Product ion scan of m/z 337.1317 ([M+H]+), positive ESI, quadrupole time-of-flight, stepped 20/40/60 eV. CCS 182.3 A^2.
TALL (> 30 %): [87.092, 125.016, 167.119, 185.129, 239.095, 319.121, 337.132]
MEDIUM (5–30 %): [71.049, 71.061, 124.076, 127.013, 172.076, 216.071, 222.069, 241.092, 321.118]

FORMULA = C17H21ClN2O3
FRAGMENTS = 319.121 C17H20ClN2O2+, 125.016 C7H6Cl+, 87.092 C4H11N2+
RDBE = 8
GROUPS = amide, alcohol, benzene ring, piperazine, aryl chloride
SMILES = C(=O)(N1CCN(C(=O)Cc2ccc(Cl)cc2)CC1)C1(O)CCC1
NAME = 2-(4-chlorophenyl)-1-[4-(1-hydroxycyclobutanecarbonyl)piperazin-1-yl]ethan-1-one
